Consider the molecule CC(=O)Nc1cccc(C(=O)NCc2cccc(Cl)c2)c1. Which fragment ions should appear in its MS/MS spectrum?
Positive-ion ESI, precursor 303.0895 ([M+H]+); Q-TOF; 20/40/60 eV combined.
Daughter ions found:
over 30% | 162.0556 / 125.0157
5 to 30% | 303.0899 / 98.9998 / 89.0387
up to 5% | 136.0762 / 134.0606 / 92.0494
